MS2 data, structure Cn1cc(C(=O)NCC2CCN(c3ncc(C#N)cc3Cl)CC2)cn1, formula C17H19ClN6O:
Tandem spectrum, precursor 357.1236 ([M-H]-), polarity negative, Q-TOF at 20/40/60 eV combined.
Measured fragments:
#1 357.1228 [100.0] C17H18ClN6O-
#2 232.0637 [37.8]
#3 232.0709 [9.5]
#4 116.0245 [9.1] C6H2N3-
#5 152.0011 [8.0] C6H3ClN3-
#6 81.0454 [5.3] C4H5N2-
#7 124.0536 [4.5]
#8 321.1468 [3.1] C17H17N6O-
